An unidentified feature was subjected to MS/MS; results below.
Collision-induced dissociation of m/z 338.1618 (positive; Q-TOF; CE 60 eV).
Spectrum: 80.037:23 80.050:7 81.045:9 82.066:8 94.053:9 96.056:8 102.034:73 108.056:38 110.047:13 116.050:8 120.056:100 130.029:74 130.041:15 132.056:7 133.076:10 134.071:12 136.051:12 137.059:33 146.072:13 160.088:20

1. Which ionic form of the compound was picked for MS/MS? [M+H]+
2. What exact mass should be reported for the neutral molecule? 337.1539
3. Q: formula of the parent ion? C18H20N5O2+
4. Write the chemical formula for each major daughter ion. 130.029 C8H4NO+, 120.056 C6H6N3+, 102.034 C7H4N+
5. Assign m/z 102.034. C7H4N+
6. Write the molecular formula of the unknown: C18H19N5O2
7. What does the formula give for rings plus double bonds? 12
8. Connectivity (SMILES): COC1CC(CNC(=O)c2cccc(C#N)c2)N(c2ccncn2)C1
